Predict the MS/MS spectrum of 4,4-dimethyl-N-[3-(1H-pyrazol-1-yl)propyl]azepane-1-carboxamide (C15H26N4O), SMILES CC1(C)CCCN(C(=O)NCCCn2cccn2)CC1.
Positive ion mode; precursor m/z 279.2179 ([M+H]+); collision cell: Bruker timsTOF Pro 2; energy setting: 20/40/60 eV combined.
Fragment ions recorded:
**30-100%** 109.077 [C6H9N2+], 128.144 [C8H18N+], 152.083 [C7H10N3O+]
**5-30%** 69.070 [C5H9+], 81.045 [C4H5N2+], 112.113 [C7H14N+], 154.123 [C9H16NO+], 211.181 [C12H23N2O+], 279.218 [C15H27N4O+]
**0-5%** 84.081 [C5H10N+], 98.097 [C6H12N+], 112.076 [C6H10NO+]
